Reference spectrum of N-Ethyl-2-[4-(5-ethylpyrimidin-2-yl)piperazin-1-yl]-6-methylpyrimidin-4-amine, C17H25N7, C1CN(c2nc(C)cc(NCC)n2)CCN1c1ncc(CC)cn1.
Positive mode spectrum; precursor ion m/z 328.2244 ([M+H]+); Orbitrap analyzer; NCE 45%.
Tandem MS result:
# above 30% of base peak
150.1025 [C8H12N3+],179.1291 [C9H15N4+]
# 5-30%
176.1183 [C10H14N3+],205.1448 [C11H17N4+],328.2236 [C17H26N7+]
# below 5%
151.0976 [C7H11N4+],229.1449
